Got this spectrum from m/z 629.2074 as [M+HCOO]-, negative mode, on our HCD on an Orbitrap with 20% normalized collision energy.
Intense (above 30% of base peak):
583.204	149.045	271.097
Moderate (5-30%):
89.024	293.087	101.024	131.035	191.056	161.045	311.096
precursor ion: C28H37O16-
neutral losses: CH2O2 (formic acid from the adduct) to 583.204
formula: C27H36O14
rdbe: 10
smiles: COc1c2c(cc3oc(C)cc(=O)c13)OC(C(C)(C)OC1OC(COC3OCC(O)(CO)C3O)C(O)C(O)C1O)C2
